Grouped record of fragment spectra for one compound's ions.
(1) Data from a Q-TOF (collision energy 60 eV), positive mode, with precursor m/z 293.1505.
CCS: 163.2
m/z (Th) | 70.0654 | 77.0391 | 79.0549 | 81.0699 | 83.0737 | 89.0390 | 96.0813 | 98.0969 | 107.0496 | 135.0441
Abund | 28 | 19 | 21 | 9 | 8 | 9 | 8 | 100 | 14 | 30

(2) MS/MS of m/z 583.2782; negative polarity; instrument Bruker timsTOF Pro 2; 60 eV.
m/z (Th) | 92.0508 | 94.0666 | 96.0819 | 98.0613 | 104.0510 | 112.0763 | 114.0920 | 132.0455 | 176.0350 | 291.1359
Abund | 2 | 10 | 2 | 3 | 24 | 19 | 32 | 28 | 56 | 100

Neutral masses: 292.1432 from 293.1505 as [M+H]+, 292.1427 from 583.2782 as [2M-H]-.
{"formula": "C15H20N2O4", "fragments": "from the [M+H]+ precursor, 135.0441 C8H7O2+, 98.0969 C6H12N+, 79.0549 C6H7+, 77.0391 C6H5+, 70.0654 C4H8N+", "name": "rac-3-({[(2R,3R)-3-hydroxy-2-methylpiperidine-1-carbonyl]amino}methyl)benzoic acid", "smiles": "CC1C(O)CCCN1C(=O)NCc1cccc(C(=O)O)c1"}
